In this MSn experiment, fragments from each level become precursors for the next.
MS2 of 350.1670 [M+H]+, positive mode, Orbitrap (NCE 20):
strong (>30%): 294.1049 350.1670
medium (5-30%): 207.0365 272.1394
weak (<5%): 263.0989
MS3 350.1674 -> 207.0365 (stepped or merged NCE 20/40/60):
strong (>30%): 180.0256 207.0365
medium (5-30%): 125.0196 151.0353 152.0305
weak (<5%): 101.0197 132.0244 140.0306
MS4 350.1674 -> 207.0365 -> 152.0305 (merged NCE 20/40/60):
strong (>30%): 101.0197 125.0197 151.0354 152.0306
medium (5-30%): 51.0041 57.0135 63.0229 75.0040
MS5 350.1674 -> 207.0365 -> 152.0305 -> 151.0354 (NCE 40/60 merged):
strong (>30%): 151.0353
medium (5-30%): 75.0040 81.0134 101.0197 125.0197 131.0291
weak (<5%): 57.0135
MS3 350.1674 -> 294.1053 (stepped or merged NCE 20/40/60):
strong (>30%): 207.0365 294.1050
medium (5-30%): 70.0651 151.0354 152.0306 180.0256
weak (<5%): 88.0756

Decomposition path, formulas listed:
C18H22F2N3O2+ -(C8H17NO)-> C10H5F2N2O+ -(C2HNO)-> C8H4F2N+
C18H22F2N3O2+ -(C4H8)-> C14H14F2N3O2+
1. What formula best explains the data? C18H21F2N3O2
2. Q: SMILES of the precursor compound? CC1(O)CN(C(=O)c2cn(C(C)(C)C)nc2-c2ccc(F)cc2F)C1
